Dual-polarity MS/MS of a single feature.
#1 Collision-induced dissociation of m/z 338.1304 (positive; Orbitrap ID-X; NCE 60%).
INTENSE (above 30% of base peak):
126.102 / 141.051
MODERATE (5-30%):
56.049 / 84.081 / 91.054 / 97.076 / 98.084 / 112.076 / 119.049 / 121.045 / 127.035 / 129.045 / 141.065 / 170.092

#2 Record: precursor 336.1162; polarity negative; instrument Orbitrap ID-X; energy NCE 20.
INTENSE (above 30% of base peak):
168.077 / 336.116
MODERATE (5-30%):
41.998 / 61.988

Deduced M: 337.1231 from 338.1304 as [M+H]+, 337.1235 from 336.1162 as [M-H]-.
- Based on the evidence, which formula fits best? C16H17F2N3O3
- MS2 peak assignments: from the [M+H]+ precursor, 170.092 C7H12N3O2+, 141.051 C8H7F2+, 126.102 C6H12N3+, 121.045 C8H6F+, 84.081 C5H10N+
- Canonical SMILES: Fc1c(F)cccc1CCC(=O)N1CCCC(c2n[nH]c(=O)o2)C1
